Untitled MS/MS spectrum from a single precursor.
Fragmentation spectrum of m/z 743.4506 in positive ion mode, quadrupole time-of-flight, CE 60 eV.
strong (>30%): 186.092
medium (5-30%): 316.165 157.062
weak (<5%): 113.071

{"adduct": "[2M+H]+", "fragments": "316.165 C17H22N3O3+; 186.092 C12H12NO+; 157.062 C6H9N2O3+", "formula": "C21H29N3O3", "name": "tert-butyl 4-(1-propyl-1H-indole-3-carbonyl)piperazine-1-carboxylate", "smiles": "CCCn1cc(C(=O)N2CCN(C(=O)OC(C)(C)C)CC2)c2ccccc21"}
